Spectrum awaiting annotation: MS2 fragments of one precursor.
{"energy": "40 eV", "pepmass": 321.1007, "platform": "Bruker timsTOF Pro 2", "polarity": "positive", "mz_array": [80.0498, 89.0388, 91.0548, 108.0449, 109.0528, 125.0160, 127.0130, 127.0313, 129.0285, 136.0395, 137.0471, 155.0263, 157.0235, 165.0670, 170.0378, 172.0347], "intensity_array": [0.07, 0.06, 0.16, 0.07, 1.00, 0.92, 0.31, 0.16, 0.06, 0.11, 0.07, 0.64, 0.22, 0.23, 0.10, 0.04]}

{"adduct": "[M+H]+", "precursor_ion": "C16H18ClN2O3+", "diagnostic_ions": "125.0160 = chlorobenzyl; 91.0548 = benzyl/tropylium", "formula": "C16H17ClN2O3", "groups": "amide, methoxy, benzene ring, pyridine, aryl chloride", "smiles": "COc1ccc(Cl)cc1CN(C)C(=O)c1ccn(C)c(=O)c1"}
